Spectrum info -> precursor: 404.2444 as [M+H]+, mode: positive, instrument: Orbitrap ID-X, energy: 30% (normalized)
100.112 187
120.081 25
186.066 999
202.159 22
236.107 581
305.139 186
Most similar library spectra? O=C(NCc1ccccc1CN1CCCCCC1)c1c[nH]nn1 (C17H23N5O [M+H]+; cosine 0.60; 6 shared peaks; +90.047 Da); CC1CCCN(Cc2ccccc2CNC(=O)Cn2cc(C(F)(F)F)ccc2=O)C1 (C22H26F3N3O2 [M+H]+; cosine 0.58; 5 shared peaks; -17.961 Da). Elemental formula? C24H29N5O. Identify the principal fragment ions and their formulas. 305.139 C18H17N4O+; 236.107 C16H14NO+; 186.066 C10H8N3O+; 100.112 C6H14N+. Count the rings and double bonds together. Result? 13. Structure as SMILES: CC1CCN(C(CNC(=O)c2ccccc2Cn2cncn2)c2ccccc2)CC1.
